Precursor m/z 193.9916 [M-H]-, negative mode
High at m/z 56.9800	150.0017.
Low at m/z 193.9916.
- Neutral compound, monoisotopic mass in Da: 194.9990
- Formulas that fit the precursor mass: C6H7F2NS2 (+0.4 ppm), C8H5NO3S (-0.7 ppm), C5H3F2NO5 (+4.9 ppm)
- Suggest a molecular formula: C8H5NO3S
- Proposed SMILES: O=C(O)c1cnc(-c2ccoc2)s1
- Any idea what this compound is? 2-(furan-3-yl)-1,3-thiazole-5-carboxylic acid
- MS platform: Orbitrap ID-X
- CE: NCE 15%
